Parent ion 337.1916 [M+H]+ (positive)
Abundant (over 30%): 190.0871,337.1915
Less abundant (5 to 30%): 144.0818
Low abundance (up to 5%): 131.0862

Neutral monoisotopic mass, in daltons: 336.1838. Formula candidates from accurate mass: C21H24N2O2 (+1.6 ppm), C11H22F2N8O2 (+2.8 ppm), C18H28N2O2S (-8.4 ppm); 31 CHNOPSFCl formulas within 10 ppm. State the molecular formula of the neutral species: C21H24N2O2. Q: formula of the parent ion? C21H25N2O2+. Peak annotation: 190.0871 C11H12NO2+; 144.0818 C10H10N+. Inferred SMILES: O=C(NCC1CC1c1ccccc1)c1ccccc1N1CCOCC1. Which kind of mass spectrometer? Bruker timsTOF Pro 2. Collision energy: 20 eV. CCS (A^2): 182.4.
